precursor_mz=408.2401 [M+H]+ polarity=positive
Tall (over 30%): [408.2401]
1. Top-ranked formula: C23H29N5O2
2. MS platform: Orbitrap ID-X
3. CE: NCE 20%
